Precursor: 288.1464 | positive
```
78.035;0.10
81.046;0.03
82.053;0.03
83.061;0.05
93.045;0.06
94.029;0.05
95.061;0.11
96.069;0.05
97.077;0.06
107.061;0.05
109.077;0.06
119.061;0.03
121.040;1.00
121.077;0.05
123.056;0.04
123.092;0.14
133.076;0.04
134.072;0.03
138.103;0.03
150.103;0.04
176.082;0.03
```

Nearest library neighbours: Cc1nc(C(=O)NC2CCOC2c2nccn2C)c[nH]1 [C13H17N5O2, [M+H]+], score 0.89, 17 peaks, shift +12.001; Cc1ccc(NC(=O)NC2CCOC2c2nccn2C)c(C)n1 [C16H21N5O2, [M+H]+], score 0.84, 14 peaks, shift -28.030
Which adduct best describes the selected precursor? [M+H]+
Which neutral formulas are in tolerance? C11H18FN5O3 (-0.9 ppm), C12H22N3O3P (-2.6 ppm), C14H17N5O2 (+3.1 ppm), C13H22ClN3O2 (-3.2 ppm), C8H19F2N5O4 (-4.8 ppm); 18 CHNOPSFCl formulas within 10 ppm
Anyone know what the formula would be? C14H17N5O2
Deduce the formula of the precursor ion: C14H18N5O2+
SMILES: Cn1ccnc1C1OCCC1NC(=O)Nc1cccnc1
Which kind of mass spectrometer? Bruker timsTOF Pro 2
Energy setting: 60 eV
CCS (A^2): 165.5
